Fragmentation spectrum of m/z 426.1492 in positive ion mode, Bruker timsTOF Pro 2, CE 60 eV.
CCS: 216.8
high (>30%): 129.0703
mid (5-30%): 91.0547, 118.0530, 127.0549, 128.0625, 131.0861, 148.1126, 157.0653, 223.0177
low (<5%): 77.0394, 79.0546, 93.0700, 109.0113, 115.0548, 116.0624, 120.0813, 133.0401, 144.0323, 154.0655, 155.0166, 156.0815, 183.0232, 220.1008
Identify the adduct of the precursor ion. [M+H]+
Chemical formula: C22H23N3O4S
Formula, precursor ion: C22H24N3O4S+
Assign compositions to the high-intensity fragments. 157.0653 C11H9O+, 131.0861 C10H11+, 129.0703 C10H9+, 128.0625 C10H8+, 91.0547 C7H7+
Rings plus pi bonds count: 13
Candidate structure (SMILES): CCN1C(=O)CC(c2nc(-c3ccc(S(C)(=O)=O)cc3)no2)C1c1cccc(C)c1
